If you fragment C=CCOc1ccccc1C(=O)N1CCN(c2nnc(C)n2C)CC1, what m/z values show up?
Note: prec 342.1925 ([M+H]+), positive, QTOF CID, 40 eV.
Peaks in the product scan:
- strong, > 30 %: 133.029 [C8H5O2+] / 105.071 [C8H9+] / 125.083 [C5H9N4+] / 161.061 [C10H9O2+] / 182.141 [C8H16N5+] / 133.066 [C9H9O+] / 222.172 / 115.055 [C9H7+]
- medium, 5–30 %: 139.099 [C6H11N4+] / 91.055 [C7H7+] / 121.029 [C7H5O2+] / 143.050 [C10H7O+] / 117.070 [C9H9+] / 103.055 [C8H7+] / 138.091 / 208.121 [C9H14N5O+] / 97.065 / 105.034 [C7H5O+] / 113.083 [C4H9N4+] / 79.055 [C6H7+]
